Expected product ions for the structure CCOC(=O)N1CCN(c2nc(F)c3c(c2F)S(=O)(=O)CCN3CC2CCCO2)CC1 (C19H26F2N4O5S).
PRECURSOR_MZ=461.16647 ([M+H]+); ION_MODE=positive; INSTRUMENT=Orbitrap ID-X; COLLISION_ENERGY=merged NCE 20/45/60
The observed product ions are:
strong, above 30% of base peak | 67.05388,85.06441,461.16653
medium, 5-30% | 43.01769,56.04923,57.06963,83.04882,88.03897,116.07025,214.08631,346.10318
weak, below 5% | 55.05397,69.06955,258.01433,259.02207,260.02988,282.14150,331.06716,415.12450
